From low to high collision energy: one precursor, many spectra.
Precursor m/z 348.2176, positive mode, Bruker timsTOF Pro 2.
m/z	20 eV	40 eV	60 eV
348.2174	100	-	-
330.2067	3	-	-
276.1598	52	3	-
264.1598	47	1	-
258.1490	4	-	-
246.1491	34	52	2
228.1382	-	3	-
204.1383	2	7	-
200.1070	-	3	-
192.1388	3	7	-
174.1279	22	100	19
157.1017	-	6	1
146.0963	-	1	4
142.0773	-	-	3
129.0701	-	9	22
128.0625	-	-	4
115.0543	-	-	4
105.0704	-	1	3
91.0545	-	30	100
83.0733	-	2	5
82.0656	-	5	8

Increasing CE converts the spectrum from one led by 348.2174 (C20H30NO4+) to one led by 91.0545 (C7H7+).
adduct: [M+H]+
fragments: 276.1598 C16H22NO3+, 264.1598 C15H22NO3+, 246.1491 C15H20NO2+, 174.1279 C12H16N+, 129.0701 C10H9+, 91.0545 C7H7+
formula: C20H29NO4
smiles: C(O)C1(c2ccccc2)CCCN(C(=O)CCOC2CCOCC2)C1
